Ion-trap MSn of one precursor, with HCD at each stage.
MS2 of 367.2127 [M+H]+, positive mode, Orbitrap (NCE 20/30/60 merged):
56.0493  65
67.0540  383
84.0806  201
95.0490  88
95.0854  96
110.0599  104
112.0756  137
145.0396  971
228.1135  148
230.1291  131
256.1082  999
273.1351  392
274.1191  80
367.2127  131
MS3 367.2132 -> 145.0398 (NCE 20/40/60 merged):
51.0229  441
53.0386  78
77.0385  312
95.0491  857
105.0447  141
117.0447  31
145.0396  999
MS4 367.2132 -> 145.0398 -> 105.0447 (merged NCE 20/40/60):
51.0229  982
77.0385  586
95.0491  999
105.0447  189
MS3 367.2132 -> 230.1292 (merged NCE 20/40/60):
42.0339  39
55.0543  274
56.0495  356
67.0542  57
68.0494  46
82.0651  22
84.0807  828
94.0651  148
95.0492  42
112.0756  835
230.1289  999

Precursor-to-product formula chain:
C21H27N4O2+ -(C13H22N2O)-> C8H5N2O+ -(C2O)-> C6H5N2+
C21H27N4O2+ -(C8H11NO)-> C13H16N3O+
Predicted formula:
C21H26N4O2
Give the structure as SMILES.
O=C(NCCC1=CCCC1)N1CCC(c2nc(-c3ccccc3)no2)CC1
